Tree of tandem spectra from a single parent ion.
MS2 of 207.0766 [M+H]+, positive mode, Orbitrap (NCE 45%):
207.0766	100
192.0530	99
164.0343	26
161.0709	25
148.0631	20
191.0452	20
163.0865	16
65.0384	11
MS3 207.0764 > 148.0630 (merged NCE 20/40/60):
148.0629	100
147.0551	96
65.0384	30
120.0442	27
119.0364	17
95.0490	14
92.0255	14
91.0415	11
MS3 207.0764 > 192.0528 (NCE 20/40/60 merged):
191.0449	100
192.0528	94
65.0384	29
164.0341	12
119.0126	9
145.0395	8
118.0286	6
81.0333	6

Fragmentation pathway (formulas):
C10H11N2O3+ -(C2H3O2)-> C8H8N2O+
C10H11N2O3+ -(CH3)-> C9H8N2O3+
1. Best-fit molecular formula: C10H10N2O3
2. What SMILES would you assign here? CN(C)c1nc2cc(C(=O)O)ccc2o1
3. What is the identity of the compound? 2-(dimethylamino)-1,3-benzoxazole-5-carboxylic acid
